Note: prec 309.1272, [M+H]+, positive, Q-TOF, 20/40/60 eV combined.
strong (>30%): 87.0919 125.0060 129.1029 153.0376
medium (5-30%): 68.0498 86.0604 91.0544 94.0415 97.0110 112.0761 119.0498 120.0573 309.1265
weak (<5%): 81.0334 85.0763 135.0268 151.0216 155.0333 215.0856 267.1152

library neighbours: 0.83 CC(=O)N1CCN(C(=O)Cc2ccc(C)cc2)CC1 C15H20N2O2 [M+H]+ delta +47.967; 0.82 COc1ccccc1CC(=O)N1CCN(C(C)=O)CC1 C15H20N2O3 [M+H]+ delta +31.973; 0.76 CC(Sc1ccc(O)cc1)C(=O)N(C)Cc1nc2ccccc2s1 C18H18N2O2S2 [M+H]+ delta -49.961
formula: C15H20N2O3S
fragments: 153.0376 C8H9OS+; 129.1029 C6H13N2O+; 87.0919 C4H11N2+
name: 1-(4-acetylpiperazin-1-yl)-2-[(4-hydroxyphenyl)sulfanyl]propan-1-one
smiles: CC(=O)N1CCN(C(=O)C(C)Sc2ccc(O)cc2)CC1
